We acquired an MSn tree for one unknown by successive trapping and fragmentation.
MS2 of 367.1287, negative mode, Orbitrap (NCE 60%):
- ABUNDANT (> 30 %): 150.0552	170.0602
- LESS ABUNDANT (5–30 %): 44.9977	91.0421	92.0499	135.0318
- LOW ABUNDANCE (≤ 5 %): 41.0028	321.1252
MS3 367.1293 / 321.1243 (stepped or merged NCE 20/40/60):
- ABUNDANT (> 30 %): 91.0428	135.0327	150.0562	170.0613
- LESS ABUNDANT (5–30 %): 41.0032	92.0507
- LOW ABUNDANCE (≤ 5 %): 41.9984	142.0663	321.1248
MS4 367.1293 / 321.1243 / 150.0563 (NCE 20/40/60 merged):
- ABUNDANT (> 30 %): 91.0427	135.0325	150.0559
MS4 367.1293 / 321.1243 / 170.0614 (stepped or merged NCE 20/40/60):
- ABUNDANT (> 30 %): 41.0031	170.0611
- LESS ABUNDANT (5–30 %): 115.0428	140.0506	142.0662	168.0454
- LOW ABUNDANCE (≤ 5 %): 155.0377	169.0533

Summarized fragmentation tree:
C20H19N2O5-, minus CH2O2 gives C19H17N2O3-, minus C11H9NO gives C8H8NO2-
C20H19N2O5-, minus CH2O2 gives C19H17N2O3-, minus C8H9NO2 gives C11H8NO-
1. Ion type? [M+HCOO]-
2. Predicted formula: C19H18N2O3
3. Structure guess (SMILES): C(CC(=O)Nc1cccc(C(=O)OC)c1)c1cccc2[nH]ccc12
4. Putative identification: METHYL 3-[3-(1H-INDOL-4-YL)PROPANAMIDO]BENZOATE
